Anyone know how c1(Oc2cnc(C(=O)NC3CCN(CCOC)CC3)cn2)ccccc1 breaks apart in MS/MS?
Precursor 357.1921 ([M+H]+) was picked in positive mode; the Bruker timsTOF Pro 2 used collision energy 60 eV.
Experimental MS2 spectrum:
ABUNDANT:
77.039, 82.066, 84.082, 88.076, 98.097, 110.097, 116.050, 142.123, 144.045, 171.056, 198.067
LESS ABUNDANT:
89.039, 96.081, 114.092, 140.108, 170.071
Ion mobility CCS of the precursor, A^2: 193.4
